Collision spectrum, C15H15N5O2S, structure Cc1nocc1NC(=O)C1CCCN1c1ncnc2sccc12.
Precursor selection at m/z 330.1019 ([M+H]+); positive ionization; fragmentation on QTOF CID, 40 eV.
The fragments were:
>30%: 137.018 [C6H5N2S+] 177.036 204.060 [C10H10N3S+]
5-30%: 135.002 [C6H3N2S+] 136.009 [C6H4N2S+] 150.025 152.028 [C6H6N3S+] 153.013 164.029 [C7H6N3S+] 175.033 [C9H7N2S+] 176.029 [C8H6N3S+]
<5%: 275.060
Ion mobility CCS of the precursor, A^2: 178.3
